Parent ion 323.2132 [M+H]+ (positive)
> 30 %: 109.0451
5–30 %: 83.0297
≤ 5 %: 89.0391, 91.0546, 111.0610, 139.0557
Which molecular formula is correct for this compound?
C18H27FN2O2
Elemental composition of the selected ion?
C18H28FN2O2+
Which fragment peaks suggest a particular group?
109.0451 = fluorobenzyl
Substructures:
amide, methoxy, secondary amine, benzene ring, piperidine, aryl fluoride
Tentative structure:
COc1ccc(F)cc1CNC1CCN(C(=O)C(C)(C)C)CC1
Compound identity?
1-(4-{[(5-fluoro-2-methoxyphenyl)methyl]amino}piperidin-1-yl)-2,2-dimethylpropan-1-one
Instrument:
Bruker timsTOF Pro 2
Collision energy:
60 eV
CCS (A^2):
177.1
